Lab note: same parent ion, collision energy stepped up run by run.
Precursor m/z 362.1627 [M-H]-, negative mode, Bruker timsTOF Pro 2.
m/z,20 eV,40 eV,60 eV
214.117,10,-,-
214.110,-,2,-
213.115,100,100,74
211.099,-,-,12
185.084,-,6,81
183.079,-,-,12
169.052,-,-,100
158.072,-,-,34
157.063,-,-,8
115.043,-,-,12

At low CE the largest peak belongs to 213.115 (C12H13N4-); by high CE, 169.052 (C9H5N4-) is largest.
{"formula": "C20H21N5O2", "smiles": "COc1ccc(NC(=O)N2CCCC2c2nc(-c3ccccc3)n[nH]2)cc1"}
